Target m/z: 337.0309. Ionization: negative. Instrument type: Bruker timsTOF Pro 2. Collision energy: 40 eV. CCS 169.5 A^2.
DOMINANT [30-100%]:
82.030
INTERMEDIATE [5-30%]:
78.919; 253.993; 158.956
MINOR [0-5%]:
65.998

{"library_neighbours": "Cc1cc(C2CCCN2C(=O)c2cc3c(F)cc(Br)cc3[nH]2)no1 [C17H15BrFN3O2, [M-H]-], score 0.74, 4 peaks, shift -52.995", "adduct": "[M-H]-", "formula": "C13H15BrN4O2", "smiles": "Cc1cc(C2CCCN2C(=O)c2[nH]nc(C)c2Br)no1", "name": "3-[1-(4-bromo-3-methyl-1H-pyrazole-5-carbonyl)pyrrolidin-2-yl]-5-methyl-1,2-oxazole"}
